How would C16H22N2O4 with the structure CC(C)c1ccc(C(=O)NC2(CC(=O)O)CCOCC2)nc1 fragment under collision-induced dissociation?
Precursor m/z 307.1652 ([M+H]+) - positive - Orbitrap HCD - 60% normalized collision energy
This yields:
mz_array = { 138.0911,71.0488,93.0696,166.0863,79.0539,83.0488,95.0488,120.0806,91.0539,67.0539,69.0696,147.0916,103.0539,43.0177 };
intensity_array = { 999,176,168,105,85,55,46,43,43,40,34,30,27,25 };
annotation = ["","C4H7O+","C7H9+","","C6H7+","C5H7O+","C6H7O+","C8H10N+","C7H7+","C5H7+","C5H9+","C9H11N2+","C8H7+","C2H3O+"]
